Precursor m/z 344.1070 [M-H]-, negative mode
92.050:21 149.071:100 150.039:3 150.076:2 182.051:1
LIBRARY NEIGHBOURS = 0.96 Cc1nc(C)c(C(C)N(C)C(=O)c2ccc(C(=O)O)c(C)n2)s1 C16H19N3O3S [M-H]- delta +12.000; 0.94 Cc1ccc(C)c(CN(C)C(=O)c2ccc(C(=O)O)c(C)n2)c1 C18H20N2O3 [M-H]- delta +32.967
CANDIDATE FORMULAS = C17H19N3O3S (-1.3 ppm), C11H20N7O2PS (+1.7 ppm), C10H25ClN5O2PS (-3.6 ppm), C15H18F3N3OS (+5.8 ppm); 74 CHNOPSFCl formulas within 10 ppm
FORMULA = C17H19N3O3S
GROUPS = carboxylic acid, amide, pyridine, thiazole
SMILES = Cc1nc2c(s1)C(N(C)C(=O)c1ccc(C(=O)O)c(C)n1)CCC2
NAME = 2-methyl-6-[methyl(2-methyl-4,5,6,7-tetrahydro-1,3-benzothiazol-7-yl)carbamoyl]pyridine-3-carboxylic acid
INSTRUMENT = Bruker timsTOF Pro 2
COLLISION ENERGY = 40 eV
CCS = 202.1
